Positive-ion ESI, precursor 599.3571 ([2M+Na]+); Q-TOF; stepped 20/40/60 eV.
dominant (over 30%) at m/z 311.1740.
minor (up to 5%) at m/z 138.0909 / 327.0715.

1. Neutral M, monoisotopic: 288.1838
2. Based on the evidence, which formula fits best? C17H24N2O2
3. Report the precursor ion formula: C34H48N4NaO4+
4. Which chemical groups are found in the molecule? alcohol, urea, benzene ring, piperidine
5. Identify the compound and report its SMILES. CC1CCC(O)CN1C(=O)NCC1CC1c1ccccc1
